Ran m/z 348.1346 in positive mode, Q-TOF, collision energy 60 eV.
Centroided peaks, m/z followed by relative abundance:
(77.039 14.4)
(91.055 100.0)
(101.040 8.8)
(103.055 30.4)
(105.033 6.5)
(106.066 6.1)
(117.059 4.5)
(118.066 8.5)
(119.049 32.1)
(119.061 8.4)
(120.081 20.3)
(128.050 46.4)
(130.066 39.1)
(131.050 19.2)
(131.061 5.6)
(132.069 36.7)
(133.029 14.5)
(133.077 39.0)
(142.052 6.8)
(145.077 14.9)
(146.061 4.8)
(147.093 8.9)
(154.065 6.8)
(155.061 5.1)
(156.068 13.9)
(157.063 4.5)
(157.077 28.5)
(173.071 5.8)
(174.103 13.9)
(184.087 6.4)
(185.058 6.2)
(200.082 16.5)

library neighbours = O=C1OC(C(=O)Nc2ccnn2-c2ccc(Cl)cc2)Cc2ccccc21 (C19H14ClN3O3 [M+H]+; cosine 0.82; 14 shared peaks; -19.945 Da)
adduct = [M+H]+
candidate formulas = C20H17N3O3 (+1.0 ppm), C16H21F3NO2P (+3.2 ppm), C10H23F2N5O2S2 (+3.5 ppm), C14H22ClN3O5 (+7.3 ppm), C12H18FN5O6 (+9.3 ppm); 75 CHNOPSFCl formulas within 10 ppm
formula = C20H17N3O3
fragments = 130.066 C9H8N+; 128.050 C9H6N+; 119.049 C8H7O+; 103.055 C8H7+; 91.055 C7H7+
diagnostic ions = 91.055 = benzyl/tropylium; 77.039 = phenyl
groups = lactone; amide; benzene ring; pyrazole
smiles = Cc1ccccc1-n1nccc1NC(=O)C1Cc2ccccc2C(=O)O1
